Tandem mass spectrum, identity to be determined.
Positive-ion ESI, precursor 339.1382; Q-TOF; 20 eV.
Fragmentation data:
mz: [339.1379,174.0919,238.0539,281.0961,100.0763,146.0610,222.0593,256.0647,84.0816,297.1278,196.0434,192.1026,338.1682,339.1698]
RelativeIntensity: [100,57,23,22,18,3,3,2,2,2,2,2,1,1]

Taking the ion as [M+H]+, the neutral mass is 339.1382 - 1.0073 = 338.1309 Da.
Q: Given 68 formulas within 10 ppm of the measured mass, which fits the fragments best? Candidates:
C15H20FN4O2P +0.4 ppm, 99%
C14H16F2N6O2 +1.9 ppm, 99%
C16H22N2O4S +2.6 ppm, 99%
C17H15FN6O +5.3 ppm, 99%
While C16H22N2O4S and C14H16F2N6O2 explain an equal share of the peaks, the assignment goes to C16H22N2O4S (+2.6 ppm, RDBE 7).
Explained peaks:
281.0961 C13H17N2O3S+, loss of C3H6O
238.0539 C11H12NO3S+, loss of C5H11NO
174.0919 C11H12NO+, loss of C5H11NO3S
146.0610 C9H8NO+, loss of C7H15NO3S
100.0763 C5H10NO+, loss of C11H13NO3S
Fragment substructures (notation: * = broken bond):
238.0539 *S(=O)(=O)c1ccc2c(c1)N(C(C)=O)CCC2
174.0919 *c1ccc2c(c1)N(C(C)=O)CCC2
100.0763 *N1CCOCC1C
The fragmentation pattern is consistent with CC(=O)N1CCCc2ccc(S(=O)(=O)N3CCOCC3C)cc21, formula C16H22N2O4S.
Isomers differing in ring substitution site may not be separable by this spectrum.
